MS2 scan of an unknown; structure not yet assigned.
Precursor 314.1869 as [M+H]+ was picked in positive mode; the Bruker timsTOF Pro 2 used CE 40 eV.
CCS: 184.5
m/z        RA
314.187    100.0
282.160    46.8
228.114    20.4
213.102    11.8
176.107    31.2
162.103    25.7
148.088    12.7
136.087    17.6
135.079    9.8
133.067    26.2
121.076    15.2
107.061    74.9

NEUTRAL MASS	313.1790
PRECURSOR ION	C18H24N3O2+
NEUTRAL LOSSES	CH4O (methanol) to 282.160
FORMULA	C18H23N3O2
RDBE	9
GROUPS	phenol; methoxy; aniline nitrogen; benzene ring; piperidine; pyrimidine
SMILES	COCc1nc(C)cc(N2CCC(c3ccc(O)cc3)CC2)n1
